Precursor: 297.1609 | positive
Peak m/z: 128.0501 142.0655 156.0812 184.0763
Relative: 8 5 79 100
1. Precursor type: [M+H]+
2. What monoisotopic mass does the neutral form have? 296.1525
3. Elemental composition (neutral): C18H20N2O2
4. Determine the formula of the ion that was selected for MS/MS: C18H21N2O2+
5. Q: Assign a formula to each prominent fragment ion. 184.0763 C12H10NO+; 156.0812 C11H10N+; 128.0501 C9H6N+
6. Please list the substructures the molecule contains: amide, alcohol, benzene ring, pyridine, pyrrolidine
7. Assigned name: 1-{7-hydroxy-5-azaspiro[2.4]heptan-5-yl}-3-(quinolin-2-yl)propan-1-one
8. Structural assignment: O=C(CCc1ccc2ccccc2n1)N1CC(O)C2(CC2)C1
9. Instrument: Bruker timsTOF Pro 2
10. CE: 40 eV
11. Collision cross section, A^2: 173.9
